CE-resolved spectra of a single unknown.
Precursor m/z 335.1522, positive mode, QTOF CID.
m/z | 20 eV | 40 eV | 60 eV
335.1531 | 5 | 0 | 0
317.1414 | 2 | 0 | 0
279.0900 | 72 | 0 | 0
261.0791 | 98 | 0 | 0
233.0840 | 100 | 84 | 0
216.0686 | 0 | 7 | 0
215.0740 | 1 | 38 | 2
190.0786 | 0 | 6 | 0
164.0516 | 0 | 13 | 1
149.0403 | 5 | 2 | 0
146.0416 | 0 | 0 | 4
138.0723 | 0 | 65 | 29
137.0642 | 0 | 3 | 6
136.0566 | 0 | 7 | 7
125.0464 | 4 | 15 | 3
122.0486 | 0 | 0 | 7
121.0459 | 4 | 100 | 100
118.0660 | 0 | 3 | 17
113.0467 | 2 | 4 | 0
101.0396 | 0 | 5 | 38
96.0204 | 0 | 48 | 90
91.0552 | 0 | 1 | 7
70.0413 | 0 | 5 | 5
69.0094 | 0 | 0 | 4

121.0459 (C8H6F+) becomes the base peak at high energy, while 233.0840 (C11H10FN4O+) holds that role at low energy.
Question: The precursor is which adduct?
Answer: [M+H]+
Question: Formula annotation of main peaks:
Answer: 279.0900 C12H12FN4O3+, 261.0791 C12H10FN4O2+, 233.0840 C11H10FN4O+, 215.0740 C11H8FN4+, 164.0516 C9H7FNO+, 138.0723 C8H9FN+, 121.0459 C8H6F+
Question: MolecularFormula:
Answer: C16H19FN4O3
Question: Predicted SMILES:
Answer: CC(C)(C)n1cnc(C(=O)NCC(C(=O)O)c2ccc(F)cc2)n1
